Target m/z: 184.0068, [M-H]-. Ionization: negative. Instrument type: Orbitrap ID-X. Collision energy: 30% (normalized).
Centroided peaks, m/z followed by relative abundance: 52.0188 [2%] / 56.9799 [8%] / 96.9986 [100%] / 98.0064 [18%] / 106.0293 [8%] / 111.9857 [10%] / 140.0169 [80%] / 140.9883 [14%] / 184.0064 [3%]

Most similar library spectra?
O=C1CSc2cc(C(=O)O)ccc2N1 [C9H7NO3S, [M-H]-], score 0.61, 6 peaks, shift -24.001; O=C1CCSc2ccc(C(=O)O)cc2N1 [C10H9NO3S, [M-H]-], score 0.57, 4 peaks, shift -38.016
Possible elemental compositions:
C5H9F2NS2 (-2.0 ppm), C4H5F2NO5 (+2.7 ppm), C7H7NO3S (-3.2 ppm), C5HF2N5O (-4.5 ppm)
Elemental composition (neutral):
C7H7NO3S
Is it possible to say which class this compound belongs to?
Organic nitrogen compounds > Organonitrogen compounds > N-arylamides
SMILES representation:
CC(=O)Nc1ccc(C(=O)O)s1
